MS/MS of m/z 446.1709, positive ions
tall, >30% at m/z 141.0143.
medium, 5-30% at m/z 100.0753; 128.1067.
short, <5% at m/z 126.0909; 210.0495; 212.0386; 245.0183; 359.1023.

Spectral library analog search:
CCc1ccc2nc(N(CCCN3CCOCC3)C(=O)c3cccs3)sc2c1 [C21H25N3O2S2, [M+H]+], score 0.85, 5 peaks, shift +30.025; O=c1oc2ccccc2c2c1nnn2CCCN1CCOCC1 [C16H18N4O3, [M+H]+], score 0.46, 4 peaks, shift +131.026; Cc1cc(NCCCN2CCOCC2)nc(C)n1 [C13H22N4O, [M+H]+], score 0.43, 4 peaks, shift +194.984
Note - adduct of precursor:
[M+H]+
Empirical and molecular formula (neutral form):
C23H25F2N3O2S
How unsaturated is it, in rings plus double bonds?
12
Compound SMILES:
Cc1ccc(C)c2sc(N(CCCN3CCOCC3)C(=O)c3ccc(F)cc3F)nc12
Instrument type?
Orbitrap ID-X
CE:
NCE 60%
